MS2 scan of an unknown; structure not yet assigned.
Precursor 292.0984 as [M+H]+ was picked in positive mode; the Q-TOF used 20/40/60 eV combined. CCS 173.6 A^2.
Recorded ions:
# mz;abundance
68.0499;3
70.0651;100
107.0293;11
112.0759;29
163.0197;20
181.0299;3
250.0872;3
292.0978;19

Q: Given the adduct [M+H]+, what is the neutral mass? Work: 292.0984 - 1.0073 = 291.0911 Da.
We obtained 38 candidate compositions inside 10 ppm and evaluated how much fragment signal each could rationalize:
C8H14FN7O2S -0.9 ppm, 100%
C15H14FNO4 +1.5 ppm, 100%
C8H11F2N7O3 +6.8 ppm, 100%
Fragment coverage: C15H14FNO4 equals C8H11F2N7O3. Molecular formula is C15H14FNO4 (+1.5 ppm, RDBE 9).
Assigned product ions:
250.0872 C13H13FNO3+, loss of ketene (C2H2O)
163.0197 C9H4FO2+, loss of C6H11NO2
112.0759 C6H10NO+, loss of C9H5FO3
107.0293 C7H4F+, loss of C8H11NO4
70.0651 C4H8N+, loss of C11H7FO4; pyrrolinium (proline/pyrrolidine immonium)
Compound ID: 1-acetylpyrrolidin-3-yl 5-fluoro-1-benzofuran-2-carboxylate; molecular formula C15H14FNO4; SMILES CC(=O)N1CCC(OC(=O)c2cc3cc(F)ccc3o2)C1
